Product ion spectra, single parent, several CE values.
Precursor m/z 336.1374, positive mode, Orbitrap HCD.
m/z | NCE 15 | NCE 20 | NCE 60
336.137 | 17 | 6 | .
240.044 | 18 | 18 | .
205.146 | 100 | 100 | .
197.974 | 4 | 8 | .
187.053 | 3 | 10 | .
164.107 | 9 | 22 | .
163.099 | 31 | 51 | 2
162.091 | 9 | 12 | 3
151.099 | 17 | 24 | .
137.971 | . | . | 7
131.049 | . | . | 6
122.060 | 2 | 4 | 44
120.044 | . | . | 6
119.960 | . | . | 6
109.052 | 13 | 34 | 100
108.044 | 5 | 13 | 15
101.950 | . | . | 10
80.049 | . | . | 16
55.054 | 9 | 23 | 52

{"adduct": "[M+H]+", "formula": "C16H21N3O3S", "smiles": "CC(C)Oc1ccccc1NS(=O)(=O)c1ccnn1C1CCC1"}
